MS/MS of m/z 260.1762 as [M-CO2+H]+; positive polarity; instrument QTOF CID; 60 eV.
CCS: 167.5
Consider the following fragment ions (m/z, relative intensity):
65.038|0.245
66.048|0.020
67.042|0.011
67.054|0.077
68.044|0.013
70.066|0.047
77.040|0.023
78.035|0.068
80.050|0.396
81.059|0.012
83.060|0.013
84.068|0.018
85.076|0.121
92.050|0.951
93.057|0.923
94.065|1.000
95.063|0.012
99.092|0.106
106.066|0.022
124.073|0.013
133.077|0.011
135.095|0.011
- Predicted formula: C16H21N3O3
- What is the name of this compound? 4-[2-(2-methylmorpholin-4-yl)propanoyl]-1,2,3,4-tetrahydroquinoxalin-2-one
- Identify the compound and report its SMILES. CC1CN(C(C)C(=O)N2CC(=O)Nc3ccccc32)CCO1
